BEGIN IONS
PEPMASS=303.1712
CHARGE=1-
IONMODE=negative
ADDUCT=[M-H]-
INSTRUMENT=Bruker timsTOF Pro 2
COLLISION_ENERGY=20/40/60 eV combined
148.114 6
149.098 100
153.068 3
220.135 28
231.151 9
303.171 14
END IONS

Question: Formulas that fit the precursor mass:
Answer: C15H26F2N2S (0.0 ppm), C17H24N2O3 (-0.7 ppm), C14H25FN2O4 (-4.5 ppm), C13H20N8O (+8.1 ppm); 16 CHNOPSFCl formulas within 10 ppm
Question: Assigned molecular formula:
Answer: C17H24N2O3
Question: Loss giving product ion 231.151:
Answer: C3H4O2
Question: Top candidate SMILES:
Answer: Cc1ccc(C(C)C)c(OC(C)C(=O)NC2CNC(=O)C2)c1
